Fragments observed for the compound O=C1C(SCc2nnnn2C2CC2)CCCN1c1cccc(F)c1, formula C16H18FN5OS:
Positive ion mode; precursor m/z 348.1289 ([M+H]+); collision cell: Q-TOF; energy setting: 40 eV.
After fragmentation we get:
196.060 100 C10H11FNS+
162.072 78 C10H9FN+
87.027 22 C4H7S+
224.054 20 C11H11FNOS+
164.087 20 C10H11FN+
238.070 16 C12H13FNOS+
192.083 13 C11H11FNO+
124.056 10 C7H7FN+
193.089 7
208.060 7 C11H11FNS+
150.072 6 C9H9FN+
198.057 6 C7H10N4OS+
CCS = 180.6
